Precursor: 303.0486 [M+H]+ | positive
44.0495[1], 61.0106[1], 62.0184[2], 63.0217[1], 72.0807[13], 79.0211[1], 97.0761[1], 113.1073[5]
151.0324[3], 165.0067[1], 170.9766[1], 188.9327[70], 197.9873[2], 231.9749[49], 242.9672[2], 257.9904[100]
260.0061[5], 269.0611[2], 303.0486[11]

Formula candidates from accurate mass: C13H16Cl2N2S (+0.7 ppm), C14H5F3N4O (-0.7 ppm), C10H11ClN4O5 (-1.6 ppm), C13H12F2O4S (-3.7 ppm); 37 CHNOPSFCl formulas within 5 ppm
Molecular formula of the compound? C13H16Cl2N2S
Annotate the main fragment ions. 260.0061 C11H12Cl2NS+, 257.9904 C11H10Cl2NS+, 231.9749 C9H8Cl2NS+, 188.9327 C7H3Cl2S+, 113.1073 C6H13N2+, 72.0807 C4H10N+
Rings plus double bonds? 6
Which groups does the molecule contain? tertiary amine, benzene ring, piperazine, aryl chloride
Proposed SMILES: CCN1CCN(C(=S)c2ccc(Cl)c(Cl)c2)CC1
Which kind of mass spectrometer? Orbitrap ID-X
Which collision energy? NCE 30
